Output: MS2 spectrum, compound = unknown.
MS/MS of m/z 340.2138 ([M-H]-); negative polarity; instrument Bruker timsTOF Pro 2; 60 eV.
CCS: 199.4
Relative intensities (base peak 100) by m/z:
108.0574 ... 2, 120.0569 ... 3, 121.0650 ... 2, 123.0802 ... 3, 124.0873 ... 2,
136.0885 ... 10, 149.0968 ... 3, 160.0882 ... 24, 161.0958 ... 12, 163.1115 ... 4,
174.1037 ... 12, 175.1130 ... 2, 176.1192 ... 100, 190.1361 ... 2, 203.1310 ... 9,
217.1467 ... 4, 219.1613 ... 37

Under [M-H]-, neutral M equals 340.2138 + 1.0073 = 341.2211 Da.
Tolerance 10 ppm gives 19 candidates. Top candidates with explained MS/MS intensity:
C19H27N5O -1.4 ppm, 100%
C16H28FN5O2 -4.8 ppm, 100%
C17H32N3O2P -6.3 ppm, 100%
Parsimony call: C19H27N5O (-1.4 ppm, RDBE 9) beats C16H28FN5O2, which covers the fragments equally but needs more heteroatom kinds.
Going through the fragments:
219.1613 C12H19N4-, loss of C7H7NO
217.1467 C12H17N4-, loss of C7H9NO
203.1310 C11H15N4-, loss of C8H11NO
176.1192 C10H14N3-, loss of C9H12N2O
174.1037 C10H12N3-, loss of C9H14N2O
160.0882 C9H10N3-, loss of C10H16N2O
136.0885 C7H10N3-, loss of C12H16N2O
Our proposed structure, Cc1cc(C)c(C(=O)N2CC(c3nc(C(C)C)n[nH]3)C(C3CC3)C2)[nH]1, matches the formula C19H27N5O.
